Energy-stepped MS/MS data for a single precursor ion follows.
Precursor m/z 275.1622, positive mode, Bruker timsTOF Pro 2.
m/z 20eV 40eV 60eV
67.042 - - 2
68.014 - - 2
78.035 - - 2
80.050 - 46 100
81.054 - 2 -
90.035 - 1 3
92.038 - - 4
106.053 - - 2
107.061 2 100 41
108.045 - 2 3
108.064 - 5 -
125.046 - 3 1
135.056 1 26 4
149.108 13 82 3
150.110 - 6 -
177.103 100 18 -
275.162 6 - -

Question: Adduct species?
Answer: [M+H]+
Question: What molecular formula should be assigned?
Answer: C13H18N6O
Question: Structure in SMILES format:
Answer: c1(C(=O)Nc2nncn2C)cnn(CCC)c1C1CC1
